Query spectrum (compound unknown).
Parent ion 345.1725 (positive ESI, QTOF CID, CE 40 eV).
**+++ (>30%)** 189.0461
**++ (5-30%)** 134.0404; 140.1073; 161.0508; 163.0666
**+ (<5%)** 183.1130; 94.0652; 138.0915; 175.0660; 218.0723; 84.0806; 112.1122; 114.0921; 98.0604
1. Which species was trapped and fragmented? [M+H]+
2. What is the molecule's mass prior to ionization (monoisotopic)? 344.1649
3. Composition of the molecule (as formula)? C18H21FN4O2
4. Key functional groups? amide; tertiary amine; benzene ring; morpholine; imidazole; aryl fluoride
5. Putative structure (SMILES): O=C(NCC1CN(C2CC2)CCO1)c1cncn1-c1ccc(F)cc1
6. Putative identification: N-[(4-cyclopropylmorpholin-2-yl)methyl]-1-(4-fluorophenyl)-1H-imidazole-5-carboxamide
